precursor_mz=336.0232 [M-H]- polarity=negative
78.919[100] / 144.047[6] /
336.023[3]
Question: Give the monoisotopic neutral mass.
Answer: 337.0314
Question: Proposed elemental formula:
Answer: C15H16BrNO3
Question: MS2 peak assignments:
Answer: 78.919 Br-
Question: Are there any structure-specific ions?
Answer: 78.919 = bromide
Question: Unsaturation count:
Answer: 8
Question: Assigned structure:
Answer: Cc1cc(Br)c2c(c1)CN(C(=O)C1CC1C(=O)O)CC2
Question: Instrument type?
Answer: Bruker timsTOF Pro 2
Question: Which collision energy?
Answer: 40 eV
Question: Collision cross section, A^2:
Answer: 181.0
